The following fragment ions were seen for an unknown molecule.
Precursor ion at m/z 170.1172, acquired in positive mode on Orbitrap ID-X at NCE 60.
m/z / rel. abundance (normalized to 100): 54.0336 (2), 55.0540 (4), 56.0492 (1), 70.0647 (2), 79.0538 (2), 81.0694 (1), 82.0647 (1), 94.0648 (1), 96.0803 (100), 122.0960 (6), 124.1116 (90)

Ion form [M+H]+; neutral M computed as 170.1172 - 1.0073 = 169.1099.
Candidate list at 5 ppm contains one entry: C9H15NO2 (-2.1 ppm, RDBE 3).
Fragment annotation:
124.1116 C8H14N+, loss of formic acid (or H2O + CO) (CH2O2)
122.0960 C8H12N+, loss of CH4O2
96.0803 C6H10N+, loss of C3H6O2
55.0540 C4H7+, loss of C5H9NO2
Matched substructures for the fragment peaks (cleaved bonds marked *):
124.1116 *C1CCCC2CCCN12
122.0960 *C1CCCC2CCCN12
96.0803 *CCC1CCCN1*
These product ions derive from O=C(O)C1CCCC2CCCN21, molecular formula C9H15NO2.
